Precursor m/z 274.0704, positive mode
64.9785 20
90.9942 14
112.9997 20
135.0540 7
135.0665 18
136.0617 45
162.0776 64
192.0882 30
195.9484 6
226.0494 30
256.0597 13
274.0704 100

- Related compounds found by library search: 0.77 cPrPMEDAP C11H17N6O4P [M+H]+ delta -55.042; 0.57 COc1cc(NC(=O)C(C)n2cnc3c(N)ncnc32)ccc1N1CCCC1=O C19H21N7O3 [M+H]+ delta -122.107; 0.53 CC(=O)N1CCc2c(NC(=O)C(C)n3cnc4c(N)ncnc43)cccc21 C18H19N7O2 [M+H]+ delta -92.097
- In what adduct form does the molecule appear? [M+H]+
- Deduce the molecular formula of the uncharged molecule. C8H12N5O4P
- What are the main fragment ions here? 226.0494 C7H9N5O2P+; 192.0882 C8H10N5O+; 162.0776 C7H8N5+; 136.0617 C5H6N5+; 64.9785 H2O2P+
- What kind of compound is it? Organoheterocyclic compounds > Imidazopyrimidines > Purines and purine derivatives
- Which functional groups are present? imidazole; pyrimidine
- Structure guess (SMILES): Nc1ncnc2c1ncn2CCOCP(=O)(O)O
- Identify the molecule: Adefovir
- Instrument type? Orbitrap ID-X
- Collision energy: NCE 20/45/60 merged
